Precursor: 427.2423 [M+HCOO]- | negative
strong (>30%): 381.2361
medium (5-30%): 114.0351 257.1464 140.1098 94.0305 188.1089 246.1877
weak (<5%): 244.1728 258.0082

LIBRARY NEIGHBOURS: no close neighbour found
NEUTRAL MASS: 382.2432
CANDIDATE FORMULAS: C22H36FO2P (+1.1 ppm), C21H32F2N2O2 (+2.4 ppm), C19H31F5N2 (+8.8 ppm), C21H38N2S2 (-9.3 ppm); 38 CHNOPSFCl formulas within 10 ppm
FORMULA: C21H32F2N2O2
PRECURSOR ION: C22H33F2N2O4-
SMILES: CC(C(=O)N1CCCCC12CC(NC(=O)C1(C(F)F)CC1)C2)C1CCCC1
INSTRUMENT: Bruker timsTOF Pro 2
COLLISION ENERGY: 40 eV
CCS: 203.6
